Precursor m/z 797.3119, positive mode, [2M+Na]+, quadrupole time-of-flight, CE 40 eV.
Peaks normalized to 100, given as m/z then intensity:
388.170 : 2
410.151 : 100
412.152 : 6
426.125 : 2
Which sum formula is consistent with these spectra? C20H25N3O3S
